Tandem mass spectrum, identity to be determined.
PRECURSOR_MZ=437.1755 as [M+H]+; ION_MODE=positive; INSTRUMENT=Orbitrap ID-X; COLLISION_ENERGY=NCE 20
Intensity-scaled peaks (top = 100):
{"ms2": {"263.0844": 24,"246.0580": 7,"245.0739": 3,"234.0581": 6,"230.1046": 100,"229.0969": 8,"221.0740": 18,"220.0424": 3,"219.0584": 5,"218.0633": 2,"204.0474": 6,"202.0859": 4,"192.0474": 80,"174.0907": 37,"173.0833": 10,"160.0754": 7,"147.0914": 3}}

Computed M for [M+H]+: 437.1755 - 1.0073 = 436.1682
102 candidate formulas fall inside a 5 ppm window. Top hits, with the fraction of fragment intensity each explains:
C13H26FN10O2PS -0.1 ppm, 100%
C22H30ClN2O3P -0.1 ppm, 99%
C22H24N6O2S +0.2 ppm, 100%
C14H26ClFN10OS -0.5 ppm, 99%
C23H30Cl2N2O2 -0.5 ppm, 100%
Fragment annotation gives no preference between C22H24N6O2S and C23H30Cl2N2O2; C22H24N6O2S is the formula (+0.2 ppm, RDBE 14).
Main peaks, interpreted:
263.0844 C13H15N2O2S+, loss of C9H10N4
246.0580 C13H12NO2S+, loss of C9H13N5
234.0581 C12H12NO2S+, loss of C10H13N5
229.0969 C13H13N2O2+, loss of C9H12N4S
221.0740 C11H13N2OS+, loss of C11H12N4O
174.0907 C11H12NO+, loss of C11H13N5OS
160.0754 C10H10NO+, loss of C12H15N5OS
Pieces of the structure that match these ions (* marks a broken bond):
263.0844 *SCC(=O)NCCc1c[nH]c2cc(OC)ccc12
229.0969 *CC(=O)NCCc1c[nH]c2cc(OC)ccc12
174.0907 *CCc1c[nH]c2cc(OC)ccc12
160.0754 *Cc1c[nH]c2cc(OC)ccc12
What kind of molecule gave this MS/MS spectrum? Organoheterocyclic compounds > Azoles > Tetrazoles
We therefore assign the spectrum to CCc1ccccc1-n1nnnc1SCC(=O)NCCc1c[nH]c2cc(OC)ccc12, a compound of formula C22H24N6O2S.
